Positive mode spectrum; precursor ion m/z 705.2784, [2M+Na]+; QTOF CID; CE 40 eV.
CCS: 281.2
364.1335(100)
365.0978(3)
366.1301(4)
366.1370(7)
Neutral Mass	341.1449
Formula	C20H23NO2S
